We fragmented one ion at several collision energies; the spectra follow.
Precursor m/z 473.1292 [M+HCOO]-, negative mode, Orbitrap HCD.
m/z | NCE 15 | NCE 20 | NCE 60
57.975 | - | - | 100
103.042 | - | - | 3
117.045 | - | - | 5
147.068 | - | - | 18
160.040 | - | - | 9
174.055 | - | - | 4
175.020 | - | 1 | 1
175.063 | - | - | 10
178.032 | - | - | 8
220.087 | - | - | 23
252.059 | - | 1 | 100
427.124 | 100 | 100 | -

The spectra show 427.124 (C24H19N4O2S-) as the strongest signal at low energy, with 252.059 (C14H10N3S-) taking its place at high energy.
FORMULA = C24H20N4O2S
SMILES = CC(=O)Nc1ccc(C(=O)CSc2nnc(-c3ccccc3)n2-c2ccccc2)cc1
NAME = N-(4-{[(4,5-diphenyl-4H-1,2,4-triazol-3-yl)sulfanyl]acetyl}phenyl)acetamide
